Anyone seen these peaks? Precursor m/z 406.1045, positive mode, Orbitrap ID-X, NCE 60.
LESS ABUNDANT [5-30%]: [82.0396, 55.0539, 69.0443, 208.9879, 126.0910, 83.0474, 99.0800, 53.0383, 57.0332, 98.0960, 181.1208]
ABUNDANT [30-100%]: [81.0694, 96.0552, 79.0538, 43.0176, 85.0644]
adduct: [M+H]+
formula: C16H18F3N3O4S
smiles: O=S(=O)(Nc1cnn(CC2CCCCO2)c1)c1ccc(OC(F)(F)F)cc1
